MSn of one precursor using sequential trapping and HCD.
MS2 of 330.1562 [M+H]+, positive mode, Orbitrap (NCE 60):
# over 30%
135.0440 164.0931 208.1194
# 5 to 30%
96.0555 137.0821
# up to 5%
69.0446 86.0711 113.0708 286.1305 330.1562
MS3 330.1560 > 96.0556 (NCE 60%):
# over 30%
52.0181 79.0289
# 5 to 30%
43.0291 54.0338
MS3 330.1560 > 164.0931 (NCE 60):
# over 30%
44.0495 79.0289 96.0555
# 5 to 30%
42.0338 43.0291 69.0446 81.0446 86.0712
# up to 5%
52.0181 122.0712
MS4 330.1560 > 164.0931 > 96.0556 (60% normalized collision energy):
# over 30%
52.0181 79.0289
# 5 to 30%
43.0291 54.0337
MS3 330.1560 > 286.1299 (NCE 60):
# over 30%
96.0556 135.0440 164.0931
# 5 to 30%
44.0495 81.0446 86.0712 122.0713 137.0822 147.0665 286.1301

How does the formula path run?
C16H20N5O3+ -(C9H10O3)-> C7H10N5+
C16H20N5O3+ -(C2H4O)-> C14H16N5O2+
- Molecular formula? C16H19N5O3
- Putative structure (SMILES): c1(N)nc(N2CCOCC2)nc(N)c1Cc1ccc2c(c1)OCO2
